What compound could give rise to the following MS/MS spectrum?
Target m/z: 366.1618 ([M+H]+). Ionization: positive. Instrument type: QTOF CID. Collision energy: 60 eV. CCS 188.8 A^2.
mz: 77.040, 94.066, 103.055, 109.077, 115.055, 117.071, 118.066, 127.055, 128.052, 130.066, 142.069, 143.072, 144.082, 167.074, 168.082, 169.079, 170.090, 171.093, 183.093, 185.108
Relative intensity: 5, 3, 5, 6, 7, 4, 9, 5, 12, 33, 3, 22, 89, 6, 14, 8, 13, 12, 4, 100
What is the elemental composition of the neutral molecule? C21H20FN3O2. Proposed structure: Cc1nn(-c2ccccc2)c(C)c1CC(=O)N1CCOc2cccc(F)c21. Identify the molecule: 2-(3,5-dimethyl-1-phenyl-1H-pyrazol-4-yl)-1-(5-fluoro-3,4-dihydro-2H-1,4-benzoxazin-4-yl)ethan-1-one.
